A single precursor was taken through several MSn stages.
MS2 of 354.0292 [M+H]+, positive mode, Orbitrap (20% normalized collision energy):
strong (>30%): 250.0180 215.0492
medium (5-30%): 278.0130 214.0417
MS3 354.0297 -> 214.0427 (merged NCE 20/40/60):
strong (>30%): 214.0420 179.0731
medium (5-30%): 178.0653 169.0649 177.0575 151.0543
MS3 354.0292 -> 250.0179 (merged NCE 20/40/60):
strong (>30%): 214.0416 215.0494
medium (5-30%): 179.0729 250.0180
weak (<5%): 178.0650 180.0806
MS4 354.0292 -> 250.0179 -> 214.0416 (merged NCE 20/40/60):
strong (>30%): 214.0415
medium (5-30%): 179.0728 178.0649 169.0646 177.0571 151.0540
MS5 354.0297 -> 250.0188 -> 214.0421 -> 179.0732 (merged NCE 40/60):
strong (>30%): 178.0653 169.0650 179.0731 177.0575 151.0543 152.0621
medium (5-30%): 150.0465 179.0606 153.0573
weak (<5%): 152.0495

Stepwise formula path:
C16H14Cl2NO4+ -(C3H5ClO4)-> C13H9ClN+
C16H14Cl2NO4+ -(C3H4O4)-> C13H10Cl2N+ -(ClH)-> C13H9ClN+ -(Cl)-> C13H9N+
1. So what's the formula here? C16H13Cl2NO4
2. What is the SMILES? O=C(O)COC(=O)Cc1ccccc1Nc1c(Cl)cccc1Cl
3. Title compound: Aceclofenac
